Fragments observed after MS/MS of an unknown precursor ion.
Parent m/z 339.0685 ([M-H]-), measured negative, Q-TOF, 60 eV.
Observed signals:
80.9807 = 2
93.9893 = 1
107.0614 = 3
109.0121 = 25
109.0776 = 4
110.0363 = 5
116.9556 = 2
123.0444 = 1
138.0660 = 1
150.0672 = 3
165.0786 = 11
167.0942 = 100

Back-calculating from [M-H]-, 339.0685 + 1.0073 yields a neutral mass of 340.0758 Da.
Taking C14H17ClN4O2S from the 107 candidates at 10 ppm (-0.9 ppm error, RDBE 8).
Subformula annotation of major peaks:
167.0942 C7H11N4O-, loss of C7H5ClOS
165.0786 C7H9N4O-, loss of C7H7ClOS
150.0672 C7H8N3O-, loss of C7H8ClNOS
110.0363 C4H4N3O-, loss of C10H12ClNOS
109.0121 C6H5S-, loss of C8H11ClN4O2
Bond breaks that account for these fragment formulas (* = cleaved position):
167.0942 *N1CCC(c2nc(=O)[nH][nH]2)CC1
165.0786 *N1CCC(c2nc(=O)[nH][nH]2)CC1
150.0672 *CCC(CC*)c1nc(=O)[nH][nH]1
109.0121 *CCc1ccc(*)s1
Annotation: c1(=O)nc(C2CCN(C(=O)CCc3ccc(Cl)s3)CC2)[nH][nH]1, C14H17ClN4O2S
